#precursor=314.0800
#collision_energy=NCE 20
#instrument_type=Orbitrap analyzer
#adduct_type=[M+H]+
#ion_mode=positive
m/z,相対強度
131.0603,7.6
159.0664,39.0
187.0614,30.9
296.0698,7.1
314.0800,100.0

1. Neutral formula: C15H12ClN5O
2. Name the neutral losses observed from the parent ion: H2O (water) to 296.0698
3. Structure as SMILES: O=C(Cc1nc(-c2ccccn2)n[nH]1)Nc1ccc(Cl)cc1
